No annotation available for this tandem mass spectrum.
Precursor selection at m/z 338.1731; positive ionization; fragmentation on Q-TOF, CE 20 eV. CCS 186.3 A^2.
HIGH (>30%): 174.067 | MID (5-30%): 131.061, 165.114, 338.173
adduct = [M+H]+
neutral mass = 337.1651
precursor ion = C17H20N7O+
fragments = 174.067 C9H8N3O+, 165.114 C8H13N4+, 131.061 C8H7N2+
formula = C17H19N7O
rdbe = 12
groups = aniline nitrogen; urea; pyridine; piperazine; imidazole; pyrimidine
smiles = O=C(NCc1cn2ccccc2n1)N1CCN(c2ncccn2)CC1
